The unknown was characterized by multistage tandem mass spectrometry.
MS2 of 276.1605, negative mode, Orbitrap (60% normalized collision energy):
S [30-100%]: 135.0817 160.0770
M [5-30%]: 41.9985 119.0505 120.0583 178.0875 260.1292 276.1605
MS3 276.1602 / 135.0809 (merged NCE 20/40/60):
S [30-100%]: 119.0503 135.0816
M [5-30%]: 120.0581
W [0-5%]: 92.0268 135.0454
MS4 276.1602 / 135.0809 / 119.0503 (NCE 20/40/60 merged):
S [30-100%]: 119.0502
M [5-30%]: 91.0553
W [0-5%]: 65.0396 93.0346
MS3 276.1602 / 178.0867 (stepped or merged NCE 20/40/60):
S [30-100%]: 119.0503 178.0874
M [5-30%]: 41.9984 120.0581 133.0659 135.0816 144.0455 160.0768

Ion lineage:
C16H22NO3-, minus C7H11NO2 gives C9H11O-, minus CH4 gives C8H7O-
C16H22NO3-, minus C6H10O gives C10H12NO2-
adduct	[M-H]-
formula	C16H23NO3
smiles	Oc1cc(C(C)C)ccc1C(=O)NC1CCCCC1O
